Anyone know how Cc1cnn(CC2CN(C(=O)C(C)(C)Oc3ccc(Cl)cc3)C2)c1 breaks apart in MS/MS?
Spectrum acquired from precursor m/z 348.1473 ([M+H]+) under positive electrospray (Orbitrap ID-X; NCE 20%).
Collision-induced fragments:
Peak m/z | abundance | annotation
:-: | :-: | :-:
121.076 | 0.27 | C7H9N2+
150.102 | 0.02 | C8H12N3+
162.102 | 0.08 | C9H12N3+
192.149 | 0.43 | C11H18N3+
220.144 | 0.21 | C12H18N3O+
221.152 | 0.60 | C12H19N3O+
348.147 | 1.00 | C18H23ClN3O2+
